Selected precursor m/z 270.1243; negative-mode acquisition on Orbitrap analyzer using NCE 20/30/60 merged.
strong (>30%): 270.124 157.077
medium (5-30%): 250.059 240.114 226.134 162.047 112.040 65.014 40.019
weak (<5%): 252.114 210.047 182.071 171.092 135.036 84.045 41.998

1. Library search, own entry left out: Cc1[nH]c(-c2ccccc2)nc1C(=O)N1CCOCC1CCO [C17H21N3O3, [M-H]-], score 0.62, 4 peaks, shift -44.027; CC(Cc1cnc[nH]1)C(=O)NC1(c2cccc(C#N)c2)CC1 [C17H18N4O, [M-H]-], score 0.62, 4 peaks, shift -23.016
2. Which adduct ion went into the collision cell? [M-H]-
3. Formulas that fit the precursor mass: C7H21N5O4S (+0.6 ppm), C15H17N3O2 (-1.8 ppm), C7H19ClFN7O (-2.9 ppm), C8H17N9S (-4.4 ppm); 8 CHNOPSFCl formulas within 5 ppm
4. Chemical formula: C15H17N3O2
5. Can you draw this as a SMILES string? Cc1ccc(-c2cc(C(=O)NC3(CO)CC3)[nH]n2)cc1
